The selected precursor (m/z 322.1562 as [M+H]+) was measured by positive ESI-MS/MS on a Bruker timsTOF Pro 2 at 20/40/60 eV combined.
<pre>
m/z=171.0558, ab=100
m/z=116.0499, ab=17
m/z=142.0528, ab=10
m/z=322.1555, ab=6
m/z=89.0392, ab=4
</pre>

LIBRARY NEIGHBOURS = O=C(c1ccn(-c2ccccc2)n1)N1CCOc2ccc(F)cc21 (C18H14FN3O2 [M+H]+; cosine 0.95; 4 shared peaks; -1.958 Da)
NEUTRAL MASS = 321.1477
CANDIDATE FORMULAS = C11H21ClFN7O (+2.8 ppm), C19H19N3O2 (+3.7 ppm), C11H20F5N3O2 (+4.2 ppm), C14H25FNO4P (-5.0 ppm); 33 CHNOPSFCl formulas within 10 ppm
FORMULA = C19H19N3O2
SMILES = COc1cc(NC(=O)c2ccn(-c3ccccc3)n2)c(C)cc1C
